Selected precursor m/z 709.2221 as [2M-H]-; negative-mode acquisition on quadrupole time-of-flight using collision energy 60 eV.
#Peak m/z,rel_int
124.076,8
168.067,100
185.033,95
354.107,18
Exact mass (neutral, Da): 355.1144. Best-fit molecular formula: C16H16F3N3O3. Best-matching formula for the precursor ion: C32H31F6N6O6-. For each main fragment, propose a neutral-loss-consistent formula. 354.107 C16H15F3N3O3-, 185.033 C8H4F3N2-, 168.067 C8H10NO3-. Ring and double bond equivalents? 9. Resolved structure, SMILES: O=C(NC1CCC(C(=O)O)CC1)c1c(C(F)(F)F)nc2ccccn12. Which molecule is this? 4-[2-(trifluoromethyl)imidazo[1,2-a]pyridine-3-amido]cyclohexane-1-carboxylic acid.
